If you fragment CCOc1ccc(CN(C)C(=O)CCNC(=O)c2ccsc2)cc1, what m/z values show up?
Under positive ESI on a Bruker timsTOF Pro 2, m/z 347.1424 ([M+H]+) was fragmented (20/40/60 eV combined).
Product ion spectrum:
strong (>30%): 107.050 [C7H7O+] 135.081 [C9H11O+]
medium (5-30%): 77.039 [C6H5+]
weak (<5%): 79.054 [C6H7+]
